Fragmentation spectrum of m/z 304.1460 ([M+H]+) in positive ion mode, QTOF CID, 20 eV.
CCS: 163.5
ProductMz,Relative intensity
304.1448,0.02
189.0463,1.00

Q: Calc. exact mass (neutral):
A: 303.1383
Q: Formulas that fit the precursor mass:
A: C16H18FN3O2 (+1.4 ppm), C11H18F5N3O (+5.7 ppm), C11H21N5O3S (+7.3 ppm); 28 CHNOPSFCl formulas within 10 ppm
Q: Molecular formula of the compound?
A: C16H18FN3O2
Q: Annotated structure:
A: O=C(NCCC1CCOC1)c1c(F)cccc1-n1cccn1
